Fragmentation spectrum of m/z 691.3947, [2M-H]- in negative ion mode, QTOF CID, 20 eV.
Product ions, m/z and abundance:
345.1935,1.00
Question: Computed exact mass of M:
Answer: 346.2005
Question: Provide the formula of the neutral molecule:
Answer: C18H26N4O3
